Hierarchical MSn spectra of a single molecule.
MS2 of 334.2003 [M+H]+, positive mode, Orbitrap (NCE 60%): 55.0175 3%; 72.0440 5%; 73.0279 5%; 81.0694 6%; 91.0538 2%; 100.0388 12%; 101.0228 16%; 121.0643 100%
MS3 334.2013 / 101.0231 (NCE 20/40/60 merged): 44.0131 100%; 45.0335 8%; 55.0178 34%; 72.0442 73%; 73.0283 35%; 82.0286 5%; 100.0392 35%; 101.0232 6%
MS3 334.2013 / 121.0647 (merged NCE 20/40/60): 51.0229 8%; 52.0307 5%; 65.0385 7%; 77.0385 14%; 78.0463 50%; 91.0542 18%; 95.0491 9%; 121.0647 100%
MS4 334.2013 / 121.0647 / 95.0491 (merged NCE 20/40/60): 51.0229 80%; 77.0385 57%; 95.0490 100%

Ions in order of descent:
C19H28NO4+, minus C15H23NO gives C4H5O3+
C19H28NO4+, minus C11H19NO3 gives C8H9O+, minus C2H2 gives C6H7O+
Top-ranked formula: C19H27NO4
Report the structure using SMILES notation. c1cc(OC)ccc1C1(CNC(=O)CCC(=O)OCC)CCCC1
